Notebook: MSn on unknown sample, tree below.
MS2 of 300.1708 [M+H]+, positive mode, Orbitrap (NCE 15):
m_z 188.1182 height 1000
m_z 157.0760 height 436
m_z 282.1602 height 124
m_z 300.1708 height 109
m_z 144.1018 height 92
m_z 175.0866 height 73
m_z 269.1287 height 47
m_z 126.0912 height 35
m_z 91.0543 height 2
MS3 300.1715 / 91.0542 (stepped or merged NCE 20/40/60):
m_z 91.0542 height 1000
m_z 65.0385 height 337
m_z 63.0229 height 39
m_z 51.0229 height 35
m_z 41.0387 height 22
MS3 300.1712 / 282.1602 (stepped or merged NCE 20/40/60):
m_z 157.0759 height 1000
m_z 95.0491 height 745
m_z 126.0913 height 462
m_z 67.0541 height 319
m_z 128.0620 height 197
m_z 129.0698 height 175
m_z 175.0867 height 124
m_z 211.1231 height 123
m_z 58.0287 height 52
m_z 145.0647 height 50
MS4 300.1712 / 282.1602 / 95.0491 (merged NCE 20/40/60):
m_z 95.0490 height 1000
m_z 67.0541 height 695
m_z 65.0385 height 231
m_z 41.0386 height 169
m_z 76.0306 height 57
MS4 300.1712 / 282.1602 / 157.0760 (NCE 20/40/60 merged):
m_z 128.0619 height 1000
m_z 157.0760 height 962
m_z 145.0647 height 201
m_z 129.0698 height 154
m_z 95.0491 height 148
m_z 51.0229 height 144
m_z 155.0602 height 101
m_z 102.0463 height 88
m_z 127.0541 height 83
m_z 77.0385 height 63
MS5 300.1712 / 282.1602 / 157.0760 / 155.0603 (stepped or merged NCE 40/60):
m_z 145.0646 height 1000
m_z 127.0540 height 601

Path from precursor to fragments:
C17H22N3O2+, minus H2O gives C17H20N3O+, minus C11H13N3 gives C6H7O+
C17H22N3O2+, minus H2O gives C17H20N3O+, minus C7H11NO gives C10H9N2+, minus H2 gives C10H7N2+
- What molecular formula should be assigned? C17H21N3O2
- Best-matching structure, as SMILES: CN(Cc1cc(-c2ccccc2)n[nH]1)C(=O)C1(O)CCCC1
